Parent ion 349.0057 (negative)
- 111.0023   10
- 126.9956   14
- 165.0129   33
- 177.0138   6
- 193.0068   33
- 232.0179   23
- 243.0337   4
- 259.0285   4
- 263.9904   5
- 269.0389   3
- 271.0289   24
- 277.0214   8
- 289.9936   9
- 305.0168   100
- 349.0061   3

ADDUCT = [M-H]-
FORMULA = C15H11ClN2O4S
FRAGMENTS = 305.0168 C14H10ClN2O2S-; 193.0068 C10H6ClO2-; 165.0129 C7H5N2OS-; 126.9956 C6H4ClO-; 111.0023 C4H3N2S-
SMILES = C1(C(=O)NCc2nc(C(=O)O)cs2)=Cc2cc(Cl)ccc2OC1
INSTRUMENT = Bruker timsTOF Pro 2
COLLISION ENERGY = 20 eV
CCS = 179.6
